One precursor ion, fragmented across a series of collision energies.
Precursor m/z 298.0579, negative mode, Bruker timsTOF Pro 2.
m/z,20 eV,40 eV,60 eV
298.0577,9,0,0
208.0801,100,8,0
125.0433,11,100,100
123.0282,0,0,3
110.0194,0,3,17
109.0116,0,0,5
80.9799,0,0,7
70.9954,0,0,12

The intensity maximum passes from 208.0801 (C11H14NOS-) at low energy to 125.0433 (C7H9S-) at high energy.
{"adduct": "[M-H]-", "formula": "C13H17NO3S2", "smiles": "CCc1sc(C(=O)NC2(C(=O)O)CCSC2)cc1C"}
